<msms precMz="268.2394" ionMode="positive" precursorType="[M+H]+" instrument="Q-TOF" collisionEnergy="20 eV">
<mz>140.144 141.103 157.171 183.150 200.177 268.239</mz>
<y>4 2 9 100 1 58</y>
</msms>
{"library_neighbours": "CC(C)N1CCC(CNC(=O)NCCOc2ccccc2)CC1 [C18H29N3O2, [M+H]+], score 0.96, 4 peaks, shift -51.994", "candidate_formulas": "C15H29N3O (+4.0 ppm), C8H26FN9 (+9.7 ppm)", "formula": "C15H29N3O", "smiles": "CC(NC(=O)NCC1CCCN(C(C)C)C1)C1CC1"}
